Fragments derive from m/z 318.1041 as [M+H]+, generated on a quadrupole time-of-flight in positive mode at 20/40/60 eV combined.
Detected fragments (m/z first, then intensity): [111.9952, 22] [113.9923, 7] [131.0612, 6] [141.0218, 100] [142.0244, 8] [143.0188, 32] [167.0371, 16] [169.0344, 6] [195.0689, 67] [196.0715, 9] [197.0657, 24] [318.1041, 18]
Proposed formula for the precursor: C13H21ClN3O2S+. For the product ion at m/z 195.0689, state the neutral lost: C3H9NO2S. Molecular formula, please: C13H20ClN3O2S. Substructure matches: sulfonamide, pyridine, piperidine, aryl chloride. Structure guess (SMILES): CCS(=O)(=O)N(C)C1CCN(c2ccc(Cl)cn2)CC1. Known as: N-[1-(5-chloropyridin-2-yl)piperidin-4-yl]-N-methylethane-1-sulfonamide.
